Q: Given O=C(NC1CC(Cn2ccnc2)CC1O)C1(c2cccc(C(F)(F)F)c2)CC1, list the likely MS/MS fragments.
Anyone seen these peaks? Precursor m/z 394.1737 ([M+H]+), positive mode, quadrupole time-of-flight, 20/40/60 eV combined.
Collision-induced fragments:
116.0630/4
145.0456/4
159.0425/6 <C8H6F3+>
164.0443/3
165.0520/26
185.0581/43 <C10H8F3+>
213.0532/3 <C11H8F3O+>
230.0796/4 <C11H11F3NO+>
308.1268/2 <C17H17F3NO+>
326.1376/5 <C17H19F3NO2+>
394.1756/100 <C20H23F3N3O2+>
CCS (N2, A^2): 198.9
